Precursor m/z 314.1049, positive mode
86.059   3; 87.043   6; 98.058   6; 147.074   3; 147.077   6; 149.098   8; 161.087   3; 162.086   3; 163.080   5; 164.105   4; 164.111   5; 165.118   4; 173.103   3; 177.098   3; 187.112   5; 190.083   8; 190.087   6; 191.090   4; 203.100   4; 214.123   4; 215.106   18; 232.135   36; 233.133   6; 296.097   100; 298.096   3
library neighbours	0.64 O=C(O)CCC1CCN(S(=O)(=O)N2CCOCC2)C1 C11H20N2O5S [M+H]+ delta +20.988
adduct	[M+H]+
neutral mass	313.0984
formula	C14H19NO5S
groups	carboxylic acid; methoxy; sulfonamide; benzene ring
smiles	COc1ccc2c(c1)CN(S(=O)(=O)CCCC(=O)O)CC2
name	4-[(7-methoxy-1,2,3,4-tetrahydroisoquinolin-2-yl)sulfonyl]butanoic acid
instrument	Bruker timsTOF Pro 2
collision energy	20 eV
ccs	167.8
